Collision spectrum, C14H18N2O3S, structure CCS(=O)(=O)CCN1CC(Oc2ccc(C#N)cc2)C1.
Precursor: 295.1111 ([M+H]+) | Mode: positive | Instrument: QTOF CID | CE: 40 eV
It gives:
HIGH (> 30 %): 103.055 [C8H7+]	116.050 [C8H6N+]	117.057 [C8H7N+]	130.066 [C9H8N+]	132.045 [C8H6NO+]	145.053 [C9H7NO+]	187.087 [C11H11N2O+]
MID (5–30 %): 82.066 [C5H8N+]
